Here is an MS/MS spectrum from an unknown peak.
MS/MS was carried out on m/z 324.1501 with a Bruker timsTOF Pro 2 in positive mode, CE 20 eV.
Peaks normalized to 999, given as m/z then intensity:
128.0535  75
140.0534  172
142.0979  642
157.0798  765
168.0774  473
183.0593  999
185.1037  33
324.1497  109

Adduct [M+H]+ -> M = 324.1501 - 1.0073 = 323.1428 Da
How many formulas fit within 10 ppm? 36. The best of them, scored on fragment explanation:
C11H22FN5O3S +0.3 ppm, 100%
C12H26N3O3PS -1.3 ppm, 99%
C14H21N5O2S +3.8 ppm, 100%
C11H19F2N5O4 +7.2 ppm, 92%
C13H20F3N3O3 -8.8 ppm, 92%
Fragment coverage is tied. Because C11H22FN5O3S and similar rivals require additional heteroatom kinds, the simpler C14H21N5O2S is chosen (+3.8 ppm; RDBE 7).
Key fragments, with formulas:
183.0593 C8H11N2OS+, loss of C6H11N3O
168.0774 C7H10N3O2+, loss of C7H12N2S
157.0798 C7H13N2S+, loss of C7H9N3O2
142.0979 C6H12N3O+, loss of C8H10N2OS
140.0534 C7H10NS+, loss of C7H12N4O2
Structural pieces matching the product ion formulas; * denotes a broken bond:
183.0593 *C(=O)NCCc1ncc(CC)s1
168.0774 *C(=O)Nc1cnn(CCOC)c1
157.0798 *NCCc1ncc(CC)s1
142.0979 *Nc1cnn(CCOC)c1
It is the C14H21N5O2S compound drawn as CCc1cnc(CCNC(=O)Nc2cnn(CCOC)c2)s1.
